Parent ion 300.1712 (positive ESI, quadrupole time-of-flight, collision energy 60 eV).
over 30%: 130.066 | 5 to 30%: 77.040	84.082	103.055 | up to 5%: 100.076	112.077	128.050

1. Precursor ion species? [M+H]+
2. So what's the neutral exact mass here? 299.1634
3. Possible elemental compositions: C17H21N3O2 (+1.8 ppm), C15H26NO3P (-3.7 ppm), C12H27FNO4P (-7.5 ppm); 23 CHNOPSFCl formulas within 10 ppm
4. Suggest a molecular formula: C17H21N3O2
5. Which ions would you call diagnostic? 84.082 = tetrahydropyridinium (piperidine type); 77.040 = phenyl
6. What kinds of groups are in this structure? amide; benzene ring; indole; piperidine
7. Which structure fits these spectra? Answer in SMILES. NC(=O)C1CCCN(C(=O)CCn2ccc3ccccc32)C1
